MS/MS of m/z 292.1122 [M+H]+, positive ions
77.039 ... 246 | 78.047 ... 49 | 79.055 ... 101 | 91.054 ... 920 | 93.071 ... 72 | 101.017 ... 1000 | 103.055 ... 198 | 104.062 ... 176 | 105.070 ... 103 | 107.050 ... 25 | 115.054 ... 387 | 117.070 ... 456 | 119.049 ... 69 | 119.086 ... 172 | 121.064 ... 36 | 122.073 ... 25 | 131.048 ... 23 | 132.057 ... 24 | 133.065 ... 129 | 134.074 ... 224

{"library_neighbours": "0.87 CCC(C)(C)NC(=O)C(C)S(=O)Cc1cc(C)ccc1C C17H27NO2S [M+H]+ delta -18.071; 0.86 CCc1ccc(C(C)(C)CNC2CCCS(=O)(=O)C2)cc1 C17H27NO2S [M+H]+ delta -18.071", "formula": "C14H17N3O2S", "diagnostic_ions": "91.054 = benzyl/tropylium, 77.039 = phenyl", "smiles": "c1c(C)ccc(OC)c1CCNC(=O)c1snnc1C", "instrument": "Bruker timsTOF Pro 2", "collision_energy": "60 eV", "ccs": "168.0"}
